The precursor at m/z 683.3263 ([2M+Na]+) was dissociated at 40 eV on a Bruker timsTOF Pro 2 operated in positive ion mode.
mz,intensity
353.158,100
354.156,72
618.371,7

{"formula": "C17H22N4O3"}
